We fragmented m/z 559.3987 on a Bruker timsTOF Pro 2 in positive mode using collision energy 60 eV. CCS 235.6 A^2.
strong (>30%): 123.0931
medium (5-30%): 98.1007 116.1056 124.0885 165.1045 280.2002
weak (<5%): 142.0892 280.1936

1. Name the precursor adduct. [2M+H]+
2. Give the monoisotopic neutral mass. 279.1947
3. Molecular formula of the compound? C15H25N3O2
4. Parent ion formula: C30H51N6O4+
5. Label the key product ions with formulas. 165.1045 C9H13N2O+, 142.0892 C7H12NO2+, 123.0931 C7H11N2+
6. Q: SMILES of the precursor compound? CCC1CN(C(=O)CC(C)c2c(C)n[nH]c2C)CC1O
